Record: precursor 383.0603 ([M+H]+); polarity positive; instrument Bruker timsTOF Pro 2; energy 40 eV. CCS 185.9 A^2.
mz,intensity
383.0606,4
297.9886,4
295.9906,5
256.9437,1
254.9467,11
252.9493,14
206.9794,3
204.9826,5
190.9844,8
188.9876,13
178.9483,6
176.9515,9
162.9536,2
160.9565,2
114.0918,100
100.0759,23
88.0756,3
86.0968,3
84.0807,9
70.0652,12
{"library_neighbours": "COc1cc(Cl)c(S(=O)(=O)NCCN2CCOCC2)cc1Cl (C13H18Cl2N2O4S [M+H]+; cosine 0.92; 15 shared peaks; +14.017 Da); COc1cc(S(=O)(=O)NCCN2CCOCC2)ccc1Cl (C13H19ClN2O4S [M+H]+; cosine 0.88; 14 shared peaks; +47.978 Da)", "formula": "C14H20Cl2N2O4S", "fragments": "252.9493 C8H7Cl2O3S+; 188.9876 C8H7Cl2O+; 114.0918 C6H12NO+; 100.0759 C5H10NO+; 70.0652 C4H8N+", "diagnostic_ions": "100.0759 = methylene-morpholinium", "groups": "tertiary amine; sulfonamide; benzene ring; morpholine; aryl chloride", "smiles": "c1(OCC)cc(Cl)c(S(=O)(=O)NCCN2CCOCC2)cc1Cl", "name": "2,5-dichloro-4-ethoxy-N-[2-(morpholin-4-yl)ethyl]benzene-1-sulfonamide"}
